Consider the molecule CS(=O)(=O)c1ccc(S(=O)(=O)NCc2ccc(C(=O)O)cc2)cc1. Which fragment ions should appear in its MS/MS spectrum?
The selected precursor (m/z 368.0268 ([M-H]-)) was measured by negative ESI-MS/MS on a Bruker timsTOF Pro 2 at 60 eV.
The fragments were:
{"masses": [63.963,90.048,91.043,107.038,154.010,155.006,169.020,170.028], "heights": [0.35,0.97,0.41,0.62,0.19,1.00,0.17,0.29], "assignment": ["O2S-","C7H6-","","","C7H6O2S-","C6H5NO2S-","","C7H8NO2S-"]}
